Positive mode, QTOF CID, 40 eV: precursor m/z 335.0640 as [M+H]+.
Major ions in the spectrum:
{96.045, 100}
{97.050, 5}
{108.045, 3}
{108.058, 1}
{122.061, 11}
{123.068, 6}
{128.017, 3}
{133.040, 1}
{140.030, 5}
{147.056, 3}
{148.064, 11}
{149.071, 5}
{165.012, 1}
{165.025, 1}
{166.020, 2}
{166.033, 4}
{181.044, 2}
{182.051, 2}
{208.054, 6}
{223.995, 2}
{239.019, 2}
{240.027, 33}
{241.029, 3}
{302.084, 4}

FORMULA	C14H14N4O2S2
SMILES	COc1ccc(Nc2nnc(SCc3ncc(C)o3)s2)cc1
NAME	N-(4-methoxyphenyl)-5-{[(5-methyl-1,3-oxazol-2-yl)methyl]sulfanyl}-1,3,4-thiadiazol-2-amine
